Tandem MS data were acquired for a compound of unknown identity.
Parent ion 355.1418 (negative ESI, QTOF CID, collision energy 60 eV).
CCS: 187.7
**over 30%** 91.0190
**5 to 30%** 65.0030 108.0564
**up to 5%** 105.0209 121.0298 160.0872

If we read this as [M-H]-, the neutral should be 355.1418 + 1.0073 = 356.1491 Da.
Formula: C18H20N4O4, +1.7 ppm, RDBE 11 (one of 71 candidates at 10 ppm).
Main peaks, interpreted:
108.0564 C5H6N3-, loss of C13H13NO4
91.0190 C6H3O-, loss of C12H16N4O3
65.0030 C4HO-, loss of C14H18N4O3
The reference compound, Cc1nccc(NC2COCCC2NC(=O)c2cccc3c2OCO3)n1, has the formula C18H20N4O4.
Stereochemistry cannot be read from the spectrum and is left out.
